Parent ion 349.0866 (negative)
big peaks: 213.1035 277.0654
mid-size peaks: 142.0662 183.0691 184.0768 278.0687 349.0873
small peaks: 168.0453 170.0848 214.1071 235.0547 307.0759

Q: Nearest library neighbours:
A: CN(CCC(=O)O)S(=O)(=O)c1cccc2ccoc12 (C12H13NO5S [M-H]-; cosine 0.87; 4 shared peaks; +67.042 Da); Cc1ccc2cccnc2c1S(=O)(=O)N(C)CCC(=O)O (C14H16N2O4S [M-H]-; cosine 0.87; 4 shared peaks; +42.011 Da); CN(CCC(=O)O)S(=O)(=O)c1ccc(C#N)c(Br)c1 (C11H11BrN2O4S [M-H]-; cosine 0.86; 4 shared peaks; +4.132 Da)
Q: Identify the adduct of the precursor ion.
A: [M-H]-
Q: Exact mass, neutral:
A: 350.0936
Q: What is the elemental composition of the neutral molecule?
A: C16H18N2O5S
Q: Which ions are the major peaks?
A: 277.0654 C13H13N2O3S-; 184.0768 C12H10NO-; 142.0662 C10H8N-
Q: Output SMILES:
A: CC(=O)Nc1ccc(S(=O)(=O)N(C)CCC(=O)O)c2ccccc12
Q: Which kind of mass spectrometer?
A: Bruker timsTOF Pro 2
Q: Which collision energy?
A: 20/40/60 eV combined
Q: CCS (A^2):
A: 170.3
